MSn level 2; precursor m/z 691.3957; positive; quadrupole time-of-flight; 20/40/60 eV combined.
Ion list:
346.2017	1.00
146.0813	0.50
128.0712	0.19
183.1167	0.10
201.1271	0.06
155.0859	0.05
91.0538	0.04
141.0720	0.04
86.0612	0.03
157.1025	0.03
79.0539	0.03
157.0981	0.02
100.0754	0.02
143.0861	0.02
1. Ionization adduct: [2M+H]+
2. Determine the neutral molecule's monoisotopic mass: 345.1940
3. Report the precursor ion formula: C40H55N2O8+
4. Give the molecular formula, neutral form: C20H27NO4
5. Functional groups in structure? carboxylic acid, amide, benzene ring, morpholine
6. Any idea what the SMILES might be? O=C(O)CC1CN(C(=O)CC2CCC(c3ccccc3)CC2)CCO1
